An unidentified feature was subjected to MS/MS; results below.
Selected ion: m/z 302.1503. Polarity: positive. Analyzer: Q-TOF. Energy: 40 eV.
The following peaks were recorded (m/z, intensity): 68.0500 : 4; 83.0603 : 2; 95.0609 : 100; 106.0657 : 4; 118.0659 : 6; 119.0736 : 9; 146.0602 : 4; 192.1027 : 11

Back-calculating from [M+H]+, 302.1503 - 1.0073 yields a neutral mass of 301.1430 Da.
A 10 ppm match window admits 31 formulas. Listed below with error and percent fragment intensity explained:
C16H19N3O3 +1.3 ppm, 96%
C10H20N7O2P +4.7 ppm, 98%
C9H16FN9O2 +6.4 ppm, 98%
Fragment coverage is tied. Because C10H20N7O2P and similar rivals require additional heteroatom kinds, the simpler C16H19N3O3 is chosen (+1.3 ppm; RDBE 9).
Fragment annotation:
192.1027 C11H14NO2+, loss of C5H6N2O
119.0736 C8H9N+, loss of C8H11N2O3
118.0659 C8H8N+, loss of C8H12N2O3
106.0657 C7H8N+, loss of C9H12N2O3
95.0609 C5H7N2+, loss of C11H13NO3
Here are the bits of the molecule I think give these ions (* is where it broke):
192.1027 *C(=O)Nc1ccc(CC(C)C(*)=O)cc1
106.0657 *Cc1ccc(N*)cc1
95.0609 *Cn1cc(C)cn1
Our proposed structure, Cc1cnn(CC(=O)Nc2ccc(CC(C)C(=O)O)cc2)c1, matches the formula C16H19N3O3.
